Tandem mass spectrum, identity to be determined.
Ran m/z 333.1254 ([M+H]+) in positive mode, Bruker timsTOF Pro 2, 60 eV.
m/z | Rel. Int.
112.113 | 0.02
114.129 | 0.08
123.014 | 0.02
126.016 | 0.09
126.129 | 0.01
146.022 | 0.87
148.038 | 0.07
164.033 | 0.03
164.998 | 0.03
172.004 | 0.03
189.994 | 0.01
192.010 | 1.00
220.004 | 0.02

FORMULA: C15H19F3N2OS
SMILES: FC(F)(F)c1ccc(SCC(=O)N2CC(C)CC(C)C2)nc1
NAME: 1-(3,5-dimethylpiperidin-1-yl)-2-{[5-(trifluoromethyl)pyridin-2-yl]sulfanyl}ethan-1-one
